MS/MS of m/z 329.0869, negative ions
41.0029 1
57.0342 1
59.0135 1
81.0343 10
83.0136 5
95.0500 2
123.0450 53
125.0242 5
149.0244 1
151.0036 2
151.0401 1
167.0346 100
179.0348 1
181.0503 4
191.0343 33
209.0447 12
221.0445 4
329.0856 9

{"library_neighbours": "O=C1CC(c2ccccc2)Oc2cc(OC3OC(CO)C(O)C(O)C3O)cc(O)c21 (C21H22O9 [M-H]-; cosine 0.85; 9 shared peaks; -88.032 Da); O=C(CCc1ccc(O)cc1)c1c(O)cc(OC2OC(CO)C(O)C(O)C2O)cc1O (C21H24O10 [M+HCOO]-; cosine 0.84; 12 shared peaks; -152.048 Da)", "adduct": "[M-H]-", "formula": "C14H18O9", "fragments": "209.0447 C10H9O5-, 191.0343 C10H7O4-, 167.0346 C8H7O4-, 123.0450 C7H7O2-, 81.0343 C5H5O-", "class": "Organooxygen compounds / Carbohydrates and carbohydrate conjugates", "groups": "ketone; phenol; alcohol; glycoside; benzene ring", "smiles": "CC(=O)c1c(O)cc(OC2OC(CO)C(O)C(O)C2O)cc1O", "name": "Phloracetophenone 4'-O-glucoside", "reported_from": "Rhododendron ferrugineum, Bursera simaruba", "instrument": "Orbitrap ID-X", "collision_energy": "NCE 20/30/60 merged"}
